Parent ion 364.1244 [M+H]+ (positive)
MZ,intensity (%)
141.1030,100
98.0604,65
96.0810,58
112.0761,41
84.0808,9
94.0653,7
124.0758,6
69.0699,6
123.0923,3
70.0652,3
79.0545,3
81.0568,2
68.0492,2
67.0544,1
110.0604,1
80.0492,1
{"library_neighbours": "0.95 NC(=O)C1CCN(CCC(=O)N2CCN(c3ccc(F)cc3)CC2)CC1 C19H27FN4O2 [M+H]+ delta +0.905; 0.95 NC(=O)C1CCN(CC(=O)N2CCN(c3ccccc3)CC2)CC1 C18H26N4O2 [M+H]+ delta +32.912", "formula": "C16H18FN5O2S", "fragments": "141.1030 C7H13N2O+; 98.0604 C5H8NO+; 96.0810 C6H10N+", "groups": "amide; tertiary amine; benzene ring; piperidine; aryl fluoride", "smiles": "NC(=O)C1CCN(Cc2nnc(C(=O)Nc3ccc(F)cc3)s2)CC1", "name": "1-({5-[(4-fluorophenyl)carbamoyl]-1,3,4-thiadiazol-2-yl}methyl)piperidine-4-carboxamide", "instrument": "Bruker timsTOF Pro 2", "collision_energy": "60 eV", "ccs": "193.3"}
